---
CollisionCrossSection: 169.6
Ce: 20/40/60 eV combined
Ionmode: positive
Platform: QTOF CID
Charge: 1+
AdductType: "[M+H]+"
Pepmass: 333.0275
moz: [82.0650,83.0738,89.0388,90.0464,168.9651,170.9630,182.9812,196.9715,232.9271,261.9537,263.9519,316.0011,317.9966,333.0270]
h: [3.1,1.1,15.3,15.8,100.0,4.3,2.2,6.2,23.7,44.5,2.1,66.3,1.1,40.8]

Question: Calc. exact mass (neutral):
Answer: 332.0194
Question: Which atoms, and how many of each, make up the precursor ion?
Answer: C12H18BrN2O2S+
Question: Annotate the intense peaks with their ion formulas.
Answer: 316.0011 C12H15BrNO2S+; 261.9537 C8H9BrNO2S+; 232.9271 C7H6BrO2S+; 168.9651 C7H6Br+; 90.0464 C7H6+; 89.0388 C7H5+; 82.0650 C5H8N+
Question: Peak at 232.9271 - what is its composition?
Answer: C7H6BrO2S+
Question: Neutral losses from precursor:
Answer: H3N (ammonia) to 316.0011
Question: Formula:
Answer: C12H17BrN2O2S
Question: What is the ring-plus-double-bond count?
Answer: 5
Question: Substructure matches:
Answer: primary amine, sulfonamide, benzene ring, piperidine, aryl bromide
Question: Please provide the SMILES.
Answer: Cc1ccc(Br)cc1S(=O)(=O)N1CCC(N)CC1
Question: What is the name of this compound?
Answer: 1-(5-bromo-2-methylbenzenesulfonyl)piperidin-4-amine
